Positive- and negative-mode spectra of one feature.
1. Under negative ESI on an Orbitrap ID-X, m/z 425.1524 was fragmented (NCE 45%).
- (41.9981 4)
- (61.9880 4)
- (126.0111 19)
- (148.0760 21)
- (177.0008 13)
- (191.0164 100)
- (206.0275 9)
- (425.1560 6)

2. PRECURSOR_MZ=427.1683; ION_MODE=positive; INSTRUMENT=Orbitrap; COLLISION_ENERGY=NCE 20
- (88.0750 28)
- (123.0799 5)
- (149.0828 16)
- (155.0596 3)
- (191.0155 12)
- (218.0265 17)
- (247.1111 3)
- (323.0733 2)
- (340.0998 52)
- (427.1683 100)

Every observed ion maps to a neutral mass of 426.1597 from 425.1524 as [M-H]-, 426.1610 from 427.1683 as [M+H]+.
1. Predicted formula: C23H26N2O4S
2. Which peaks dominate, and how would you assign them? from the [M-H]- precursor, 206.0275 C10H8NO2S-; 191.0164 C10H7O2S-; 148.0760 C9H10NO-
3. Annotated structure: COc1cccc(C(CNS(=O)(=O)c2cccc3ccccc23)N2CCOCC2)c1
